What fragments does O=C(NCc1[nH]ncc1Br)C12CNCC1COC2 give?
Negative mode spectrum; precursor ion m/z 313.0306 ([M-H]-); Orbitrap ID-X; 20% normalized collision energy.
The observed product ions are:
313.0300 [100] 174.9506 [9]
155.0820 [15] 144.9401 [11]
78.9184 [8]
